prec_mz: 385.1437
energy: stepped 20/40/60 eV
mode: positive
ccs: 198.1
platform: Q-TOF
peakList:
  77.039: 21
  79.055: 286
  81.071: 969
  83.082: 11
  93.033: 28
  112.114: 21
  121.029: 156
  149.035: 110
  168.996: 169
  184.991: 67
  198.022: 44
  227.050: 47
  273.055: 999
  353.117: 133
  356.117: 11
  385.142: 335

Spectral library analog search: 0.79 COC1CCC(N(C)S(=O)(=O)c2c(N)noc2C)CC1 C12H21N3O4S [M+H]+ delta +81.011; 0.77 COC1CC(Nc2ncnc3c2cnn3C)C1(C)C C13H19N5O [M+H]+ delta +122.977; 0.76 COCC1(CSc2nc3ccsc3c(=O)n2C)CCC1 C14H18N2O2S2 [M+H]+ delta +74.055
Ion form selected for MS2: [M+H]+
Neutral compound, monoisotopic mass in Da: 384.1355
Formulas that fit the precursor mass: C17H24N2O6S (+2.4 ppm), C13H26ClFN6S2 (+8.2 ppm), C13H26FN4O4PS (-8.4 ppm); 126 CHNOPSFCl formulas within 10 ppm
Candidate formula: C17H24N2O6S
Formula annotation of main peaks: 273.055 C10H13N2O5S+, 81.071 C6H9+, 79.055 C6H7+
Single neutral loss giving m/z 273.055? C7H12O
Structural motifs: carboxylic acid, amide, methoxy, sulfonamide, benzene ring
Report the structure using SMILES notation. S(=O)(=O)(NCC(=O)N(C)C1CCC(OC)CC1)c1ccc(C(=O)O)cc1
